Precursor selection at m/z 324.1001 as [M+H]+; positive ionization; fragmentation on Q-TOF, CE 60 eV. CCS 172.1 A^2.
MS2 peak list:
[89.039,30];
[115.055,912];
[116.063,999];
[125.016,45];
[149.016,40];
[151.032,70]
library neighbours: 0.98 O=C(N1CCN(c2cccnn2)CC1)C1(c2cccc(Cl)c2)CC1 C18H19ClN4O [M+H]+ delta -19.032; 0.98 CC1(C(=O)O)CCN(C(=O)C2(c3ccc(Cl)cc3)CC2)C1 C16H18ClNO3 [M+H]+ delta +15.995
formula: C16H18ClNO4
diagnostic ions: 125.016 = chlorobenzyl
smiles: O=C(O)C1(O)CCCN(C(=O)C2(c3cccc(Cl)c3)CC2)C1
name: 1-[1-(3-chlorophenyl)cyclopropanecarbonyl]-3-hydroxypiperidine-3-carboxylic acid
